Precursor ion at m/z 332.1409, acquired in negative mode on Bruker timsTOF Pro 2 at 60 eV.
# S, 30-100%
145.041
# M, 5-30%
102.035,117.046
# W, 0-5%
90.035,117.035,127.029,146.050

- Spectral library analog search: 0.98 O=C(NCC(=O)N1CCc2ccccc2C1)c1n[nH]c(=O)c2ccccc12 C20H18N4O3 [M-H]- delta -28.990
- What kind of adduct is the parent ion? [M-H]-
- From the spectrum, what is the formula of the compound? C20H19N3O2
- Chemical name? N-(3,3-dimethyl-2,3-dihydro-1H-inden-1-yl)-4-oxo-3,4-dihydrophthalazine-1-carboxamide
- Inferred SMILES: CC1(C)CC(NC(=O)c2n[nH]c(=O)c3ccccc23)c2ccccc21
